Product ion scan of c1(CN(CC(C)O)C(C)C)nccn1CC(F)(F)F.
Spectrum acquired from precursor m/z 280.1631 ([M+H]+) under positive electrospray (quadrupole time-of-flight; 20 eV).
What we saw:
minor [up to 5%]: 88.077 | intermediate [5 to 30%]: 151.049; 280.164 | dominant [over 30%]: 130.123
CCS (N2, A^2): 158.1
